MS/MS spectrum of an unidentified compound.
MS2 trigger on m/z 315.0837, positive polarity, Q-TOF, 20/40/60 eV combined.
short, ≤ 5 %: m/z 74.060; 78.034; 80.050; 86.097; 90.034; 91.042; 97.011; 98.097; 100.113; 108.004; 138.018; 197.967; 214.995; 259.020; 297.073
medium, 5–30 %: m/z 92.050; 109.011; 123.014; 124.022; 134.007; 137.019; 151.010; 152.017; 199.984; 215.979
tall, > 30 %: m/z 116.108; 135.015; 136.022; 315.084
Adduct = [M+H]+
Formula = C13H18N2O3S2
Name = N-butyl-N-(2-hydroxyethyl)thieno[3,2-b]pyridine-6-sulfonamide
Smiles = CCCCN(CCO)S(=O)(=O)c1cnc2ccsc2c1
